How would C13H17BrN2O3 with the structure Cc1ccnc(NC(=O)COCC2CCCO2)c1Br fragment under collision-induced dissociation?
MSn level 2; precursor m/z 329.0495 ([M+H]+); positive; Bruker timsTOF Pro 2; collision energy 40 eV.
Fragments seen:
**BIG PEAKS [above 30% of base peak]** 198.987 / 226.982
**MID-SIZE PEAKS [5-30%]** 85.066 / 169.961
**SMALL PEAKS [below 5%]** 119.062 / 186.988
